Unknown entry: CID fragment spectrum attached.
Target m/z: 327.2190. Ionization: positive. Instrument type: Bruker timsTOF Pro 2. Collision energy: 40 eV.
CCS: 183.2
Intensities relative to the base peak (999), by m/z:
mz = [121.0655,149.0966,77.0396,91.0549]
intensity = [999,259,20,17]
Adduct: [M+H]+
Neutral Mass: 326.2107
Precursor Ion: C19H27N4O+
Fragments: 149.0966 C10H13O+, 121.0655 C8H9O+
Diagnostic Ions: 77.0396 = phenyl
Formula: C19H26N4O
Rdbe: 9
Groups: tertiary amine; benzene ring; piperazine
Smiles: C(c1ccc(OCC)cc1C)N1CCN(c2nccnc2C)CC1
